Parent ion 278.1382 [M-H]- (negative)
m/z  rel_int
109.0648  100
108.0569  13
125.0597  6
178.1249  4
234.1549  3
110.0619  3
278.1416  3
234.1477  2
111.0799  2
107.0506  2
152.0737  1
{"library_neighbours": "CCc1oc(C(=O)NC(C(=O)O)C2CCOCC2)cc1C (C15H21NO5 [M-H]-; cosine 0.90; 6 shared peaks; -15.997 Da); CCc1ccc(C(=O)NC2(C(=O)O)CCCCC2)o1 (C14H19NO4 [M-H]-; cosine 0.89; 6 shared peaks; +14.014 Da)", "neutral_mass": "279.1471", "formula": "C15H21NO4", "precursor_ion": "C15H20NO4-", "groups": "carboxylic acid; amide; furan", "smiles": "C1CCCC(NC(=O)c2cc(C)c(CC)o2)(C(=O)O)C1", "instrument": "Bruker timsTOF Pro 2", "collision_energy": "40 eV", "ccs": "186.8"}
